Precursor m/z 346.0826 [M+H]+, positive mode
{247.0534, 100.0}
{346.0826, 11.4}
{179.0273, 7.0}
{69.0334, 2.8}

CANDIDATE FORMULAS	C19H17ClFNS (-0.3 ppm), C14H14F3N3O2S (-1.6 ppm), C16H18ClF2NOS (-3.6 ppm), C14H20ClN3OS2 (+4.9 ppm); 48 CHNOPSFCl formulas within 5 ppm
FORMULA	C14H14F3N3O2S
FRAGMENTS	247.0534 C12H11N2O2S+, 179.0273 C8H7N2OS+
SMILES	CC(Cn1nc(-c2cccs2)ccc1=O)C(=O)NCC(F)(F)F
INSTRUMENT	Orbitrap ID-X
COLLISION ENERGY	NCE 15
